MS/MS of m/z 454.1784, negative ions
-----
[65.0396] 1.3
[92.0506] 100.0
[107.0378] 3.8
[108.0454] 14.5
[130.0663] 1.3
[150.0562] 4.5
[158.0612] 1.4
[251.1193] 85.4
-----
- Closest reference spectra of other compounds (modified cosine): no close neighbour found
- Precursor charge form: [M-H]-
- Formula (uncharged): C27H25N3O4
- Parent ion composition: C27H24N3O4-
- Inferred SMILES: CC(=O)N1CC(C(=O)N2c3ccccc3CCC2C(=O)Nc2ccccc2)Oc2ccccc21
- Instrument: Orbitrap ID-X, MSn scans merged into one pseudo-MS2
- Collision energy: merged NCE 15/20/40/60
